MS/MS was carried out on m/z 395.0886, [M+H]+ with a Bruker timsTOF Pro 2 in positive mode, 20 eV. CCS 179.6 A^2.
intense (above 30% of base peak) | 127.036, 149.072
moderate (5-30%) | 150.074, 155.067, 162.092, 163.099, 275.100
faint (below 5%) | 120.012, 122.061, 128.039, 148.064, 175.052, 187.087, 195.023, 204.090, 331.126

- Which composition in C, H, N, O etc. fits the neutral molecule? C18H16F2N2O4S
- Top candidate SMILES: COc1ccc(-c2noc(C(C)S(=O)(=O)Cc3ccc(F)c(F)c3)n2)cc1
